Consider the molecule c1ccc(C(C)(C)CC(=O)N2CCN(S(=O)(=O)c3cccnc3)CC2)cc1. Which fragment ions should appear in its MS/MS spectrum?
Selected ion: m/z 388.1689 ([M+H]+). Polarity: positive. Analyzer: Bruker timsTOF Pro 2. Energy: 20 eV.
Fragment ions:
mz | abundance | assignment
228.081 | 999 | 
388.170 | 615 | C20H26N3O3S+
119.086 | 309 | C9H11+
230.077 | 58 | 
161.096 | 20 | C11H13O+
